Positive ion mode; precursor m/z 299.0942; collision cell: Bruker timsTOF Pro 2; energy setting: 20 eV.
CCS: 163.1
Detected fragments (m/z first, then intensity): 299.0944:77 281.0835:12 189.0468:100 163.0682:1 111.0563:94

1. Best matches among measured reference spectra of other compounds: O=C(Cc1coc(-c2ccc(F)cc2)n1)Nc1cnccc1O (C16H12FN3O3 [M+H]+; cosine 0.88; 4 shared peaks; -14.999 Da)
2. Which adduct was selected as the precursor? [M+H]+
3. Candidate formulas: C8H16F5N2O2P (-0.1 ppm), C16H15N2O2P (-0.6 ppm), C15H11FN4O2 (+1.1 ppm), C8H11FN10S (-1.2 ppm), C10H12ClFN8 (+3.9 ppm); 44 CHNOPSFCl formulas within 10 ppm
4. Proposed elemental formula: C15H11FN4O2
5. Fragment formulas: 281.0835 C15H10FN4O+, 189.0468 C10H6FN2O+
6. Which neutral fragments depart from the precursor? H2O (water) to 281.0835
7. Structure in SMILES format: O=C(Nc1ncccc1O)c1c[nH]nc1-c1ccccc1F
8. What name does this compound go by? 3-(2-fluorophenyl)-N-(3-hydroxypyridin-2-yl)-1H-pyrazole-4-carboxamide
